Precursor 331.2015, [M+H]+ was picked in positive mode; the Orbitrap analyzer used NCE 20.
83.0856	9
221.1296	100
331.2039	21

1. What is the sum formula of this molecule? C19H26N2O3
2. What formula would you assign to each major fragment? 83.0856 C6H11+
3. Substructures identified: amide, lactam, methoxy, benzene ring
4. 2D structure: COc1ccc(N2CC(CNC(=O)C3CCCCC3)CC2=O)cc1
